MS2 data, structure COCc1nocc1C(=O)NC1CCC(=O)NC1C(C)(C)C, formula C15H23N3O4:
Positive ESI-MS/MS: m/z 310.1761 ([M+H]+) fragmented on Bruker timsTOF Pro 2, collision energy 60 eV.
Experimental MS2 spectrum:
80.0502, 10
81.0338, 11
81.0691, 9
82.0293, 25
84.0452, 89
91.0542, 7
95.0244, 13
95.0857, 20
98.0605, 100
109.1022, 11
112.1116, 8
125.0361, 11
